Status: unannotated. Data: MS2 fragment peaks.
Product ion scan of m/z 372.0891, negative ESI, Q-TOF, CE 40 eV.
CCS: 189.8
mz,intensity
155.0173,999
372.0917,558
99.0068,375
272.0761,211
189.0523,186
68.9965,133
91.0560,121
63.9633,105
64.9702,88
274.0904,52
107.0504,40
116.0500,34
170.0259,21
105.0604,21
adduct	[M-H]-
formula	C17H18F3NO3S
name	4-methyl-N-({4-[(2,2,2-trifluoroethoxy)methyl]phenyl}methyl)benzene-1-sulfonamide
smiles	Cc1ccc(S(=O)(=O)NCc2ccc(COCC(F)(F)F)cc2)cc1
